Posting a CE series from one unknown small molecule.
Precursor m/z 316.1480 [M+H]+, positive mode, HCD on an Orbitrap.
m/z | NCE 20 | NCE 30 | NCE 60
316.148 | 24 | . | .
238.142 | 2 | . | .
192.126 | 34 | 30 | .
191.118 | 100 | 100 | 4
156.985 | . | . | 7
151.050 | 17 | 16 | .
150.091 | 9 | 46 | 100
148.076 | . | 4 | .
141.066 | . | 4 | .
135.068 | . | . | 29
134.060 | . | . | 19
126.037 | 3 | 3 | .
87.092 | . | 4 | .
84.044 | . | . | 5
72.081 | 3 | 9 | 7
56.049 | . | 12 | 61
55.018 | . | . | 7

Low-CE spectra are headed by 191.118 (C11H15N2O+); high-CE spectra are headed by 150.091 (C9H12NO+).
Exercise: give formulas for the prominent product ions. 192.126 C11H16N2O+, 191.118 C11H15N2O+, 150.091 C9H12NO+, 135.068 C8H9NO+, 134.060 C8H8NO+, 56.049 C3H6N+. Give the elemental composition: C17H21N3OS. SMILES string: COc1ccccc1N1CCN(N=C(C)c2cccs2)CC1.
